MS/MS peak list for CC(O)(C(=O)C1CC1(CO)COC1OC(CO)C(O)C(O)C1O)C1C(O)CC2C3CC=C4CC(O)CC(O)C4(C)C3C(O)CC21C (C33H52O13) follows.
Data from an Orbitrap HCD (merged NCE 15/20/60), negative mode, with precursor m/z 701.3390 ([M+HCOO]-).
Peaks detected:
strong (>30%): 59.0135 71.0135 83.0499
medium (5-30%): 73.0291 85.0292 89.0241 101.0241 111.0448 113.0242 129.0555 161.0453 179.0557 287.1628 291.1074 637.3242 655.3324
